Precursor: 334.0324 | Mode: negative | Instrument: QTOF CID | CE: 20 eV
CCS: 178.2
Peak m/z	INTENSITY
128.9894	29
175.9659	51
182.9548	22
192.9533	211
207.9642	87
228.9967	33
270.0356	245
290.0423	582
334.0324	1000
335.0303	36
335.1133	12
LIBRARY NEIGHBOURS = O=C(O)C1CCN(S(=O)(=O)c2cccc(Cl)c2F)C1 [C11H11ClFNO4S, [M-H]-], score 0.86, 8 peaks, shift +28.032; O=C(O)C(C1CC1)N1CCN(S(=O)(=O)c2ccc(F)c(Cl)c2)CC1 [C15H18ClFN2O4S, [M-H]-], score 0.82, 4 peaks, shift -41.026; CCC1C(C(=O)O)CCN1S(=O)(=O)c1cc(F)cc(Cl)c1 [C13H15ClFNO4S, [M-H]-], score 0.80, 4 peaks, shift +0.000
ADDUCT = [M-H]-
FORMULA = C13H15ClFNO4S
FRAGMENTS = 290.0423 C12H14ClFNO2S-; 270.0356 C12H13ClNO2S-; 207.9642 C6H4ClFNO2S-; 192.9533 C6H3ClFO2S-
SMILES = CC1CC(C(=O)O)CCN1S(=O)(=O)c1cccc(Cl)c1F
